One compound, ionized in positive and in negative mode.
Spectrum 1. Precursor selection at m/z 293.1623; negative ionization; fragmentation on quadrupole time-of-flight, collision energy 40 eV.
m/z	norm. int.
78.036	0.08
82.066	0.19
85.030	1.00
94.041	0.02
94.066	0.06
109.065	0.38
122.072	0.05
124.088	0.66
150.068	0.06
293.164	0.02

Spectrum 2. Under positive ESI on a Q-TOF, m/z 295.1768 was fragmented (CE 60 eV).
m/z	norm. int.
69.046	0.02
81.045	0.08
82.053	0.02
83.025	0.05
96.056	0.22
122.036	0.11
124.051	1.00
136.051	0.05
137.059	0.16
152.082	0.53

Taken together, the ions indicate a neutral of 294.1696 from 293.1623 as [M-H]-, 294.1695 from 295.1768 as [M+H]+.
Q: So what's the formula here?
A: C14H22N4O3
Q: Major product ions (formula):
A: from the [M-H]- precursor, 124.088 C6H10N3-; 109.065 C7H9O-; 85.030 C4H5O2-; 82.066 C5H8N-; 78.036 C5H4N-
Q: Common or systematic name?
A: N-(3-ethyl-1-methyl-1H-pyrazol-5-yl)-2,6-dioxa-9-azaspiro[4.5]decane-9-carboxamide
Q: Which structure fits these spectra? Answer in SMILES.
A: C1CN(C(=O)Nc2cc(CC)nn2C)CC2(CCOC2)O1
